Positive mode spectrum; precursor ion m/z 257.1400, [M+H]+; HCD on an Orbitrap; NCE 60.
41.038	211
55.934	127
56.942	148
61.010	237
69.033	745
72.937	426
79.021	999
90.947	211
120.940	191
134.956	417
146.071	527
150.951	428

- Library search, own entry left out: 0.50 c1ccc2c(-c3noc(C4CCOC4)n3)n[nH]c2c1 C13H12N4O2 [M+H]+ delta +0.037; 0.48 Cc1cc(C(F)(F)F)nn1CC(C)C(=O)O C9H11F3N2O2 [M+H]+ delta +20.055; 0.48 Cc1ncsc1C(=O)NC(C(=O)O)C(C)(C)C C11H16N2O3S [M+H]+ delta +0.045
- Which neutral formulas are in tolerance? C14H16N4O (+1.2 ppm), C10H21FO6 (+2.0 ppm), C14H24S2 (+3.0 ppm), C11H17FN4O2 (-3.2 ppm); 5 CHNOPSFCl formulas within 5 ppm
- Based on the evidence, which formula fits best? C14H16N4O
